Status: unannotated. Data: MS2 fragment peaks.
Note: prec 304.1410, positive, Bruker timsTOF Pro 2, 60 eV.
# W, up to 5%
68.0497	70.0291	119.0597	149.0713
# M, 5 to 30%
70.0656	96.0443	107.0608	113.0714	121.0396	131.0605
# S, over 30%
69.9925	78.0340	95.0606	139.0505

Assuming [M+H]+, subtracting the adduct gives 304.1410 - 1.0073 = 303.1337 Da for the neutral.
Note: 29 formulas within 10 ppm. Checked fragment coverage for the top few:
C11H18FN5O4 -1.8 ppm, 96%
C14H17N5O3 +1.9 ppm, 100%
C12H22N3O4P -3.5 ppm, 96%
The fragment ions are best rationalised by C14H17N5O3 (delta +1.9 ppm, RDBE 9).
What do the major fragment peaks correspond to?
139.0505 C6H7N2O2+, loss of C8H11N3O
131.0605 C8H7N2+, loss of C6H11N3O3
121.0396 C6H5N2O+, loss of C8H13N3O2
113.0714 C5H9N2O+, loss of C9H9N3O2
107.0608 C6H7N2+, loss of C8H11N3O3
96.0443 C5H6NO+, loss of C9H12N4O2
95.0606 C5H7N2+, loss of C9H11N3O3
78.0340 C5H4N+, loss of C9H14N4O3
70.0656 C4H8N+, loss of C10H10N4O3
The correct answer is 3-{[(4,5-dimethyl-1,3-oxazol-2-yl)carbamoyl]amino}-N-(pyridin-2-yl)propanamide, C14H17N5O3, SMILES Cc1nc(NC(=O)NCCC(=O)Nc2ccccn2)oc1C.
